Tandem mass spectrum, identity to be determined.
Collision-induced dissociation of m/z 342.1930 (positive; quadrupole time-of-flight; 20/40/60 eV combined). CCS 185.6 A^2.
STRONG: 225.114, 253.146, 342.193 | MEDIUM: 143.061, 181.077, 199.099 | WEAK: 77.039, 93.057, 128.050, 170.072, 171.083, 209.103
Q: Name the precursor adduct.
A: [M+H]+
Q: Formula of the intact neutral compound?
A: C18H23N5O2
Q: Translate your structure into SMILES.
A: CN(C)C(=O)OC1CCCN(c2cc(Nc3ccccc3)ncn2)C1
Q: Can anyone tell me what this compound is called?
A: 1-[6-(phenylamino)pyrimidin-4-yl]piperidin-3-yl N,N-dimethylcarbamate
